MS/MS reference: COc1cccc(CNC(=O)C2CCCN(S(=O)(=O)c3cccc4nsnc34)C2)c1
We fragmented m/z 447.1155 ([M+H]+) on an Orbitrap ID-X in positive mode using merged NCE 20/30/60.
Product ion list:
121.0643; 100 / 447.1150; 16 / 135.0010; 16 / 91.0540; 13 / 310.0314; 12 / 325.0421; 9 / 216.9735; 7 / 153.0115; 6
